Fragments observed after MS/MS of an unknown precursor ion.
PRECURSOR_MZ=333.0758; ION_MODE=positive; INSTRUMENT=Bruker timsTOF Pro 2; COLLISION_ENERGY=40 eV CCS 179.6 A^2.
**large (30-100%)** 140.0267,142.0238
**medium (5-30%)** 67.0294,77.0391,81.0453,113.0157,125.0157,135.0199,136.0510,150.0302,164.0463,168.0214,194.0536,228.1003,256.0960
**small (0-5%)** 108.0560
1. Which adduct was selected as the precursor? [M+H]+
2. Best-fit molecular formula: C15H13ClN4O3
3. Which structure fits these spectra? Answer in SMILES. Cc1cc(Cl)ccc1NC(=O)c1nn(C)c(=O)c2noc(C)c12
